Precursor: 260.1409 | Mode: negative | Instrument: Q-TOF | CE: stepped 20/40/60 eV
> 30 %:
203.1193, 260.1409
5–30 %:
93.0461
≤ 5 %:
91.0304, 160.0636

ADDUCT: [M-H]-
NEUTRAL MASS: 261.1477
CANDIDATE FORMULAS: C14H19N3O2 (+1.7 ppm), C9H19F4N3O (+6.7 ppm), C7H16FN9O (+7.6 ppm); 8 CHNOPSFCl formulas within 10 ppm
FORMULA: C14H19N3O2
PRECURSOR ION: C14H18N3O2-
GROUPS: amide; pyridine
NAME: N-methyl-6-[(1R,2R)-2-propylcyclopropaneamido]pyridine-2-carboxamide
SMILES: CCCC1CC1C(=O)Nc1cccc(C(=O)NC)n1
